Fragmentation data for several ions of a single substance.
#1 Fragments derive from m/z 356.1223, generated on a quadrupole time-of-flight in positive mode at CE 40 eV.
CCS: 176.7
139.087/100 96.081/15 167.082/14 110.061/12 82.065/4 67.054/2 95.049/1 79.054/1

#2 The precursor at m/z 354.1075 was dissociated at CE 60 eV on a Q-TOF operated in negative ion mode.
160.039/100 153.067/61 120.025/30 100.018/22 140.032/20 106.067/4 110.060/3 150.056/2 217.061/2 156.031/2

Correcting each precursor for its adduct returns 355.1150 from 356.1223 as [M+H]+; 355.1148 from 354.1075 as [M-H]-.
FORMULA	C16H16F3N3O3
FRAGMENTS	from the [M+H]+ precursor, 167.082 C8H11N2O2+; 139.087 C7H11N2O+; 110.061 C6H8NO+; 96.081 C6H10N+; 82.065 C5H8N+
SMILES	O=C(CN1C(=O)NC2(CCCC2)C1=O)Nc1ccccc1C(F)(F)F
